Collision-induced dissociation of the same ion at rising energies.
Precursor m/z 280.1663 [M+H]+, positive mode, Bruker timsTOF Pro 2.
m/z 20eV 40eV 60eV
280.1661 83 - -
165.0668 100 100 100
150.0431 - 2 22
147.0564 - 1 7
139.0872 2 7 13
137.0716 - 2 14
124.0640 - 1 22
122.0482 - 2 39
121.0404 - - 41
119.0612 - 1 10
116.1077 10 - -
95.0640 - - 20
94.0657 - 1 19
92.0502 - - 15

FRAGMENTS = 165.0668 C8H9N2O2+; 150.0431 C7H6N2O2+; 139.0872 C7H11N2O+; 137.0716 C7H9N2O+; 124.0640 C6H8N2O+; 122.0482 C6H6N2O+; 121.0404 C6H5N2O+; 119.0612 C7H7N2+
FORMULA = C14H21N3O3
NAME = 1-(1,4-dimethyl-6-oxo-1,6-dihydropyridin-3-yl)-3-[1-(oxolan-2-yl)ethyl]urea
SMILES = Cc1cc(=O)n(C)cc1NC(=O)NC(C)C1CCCO1
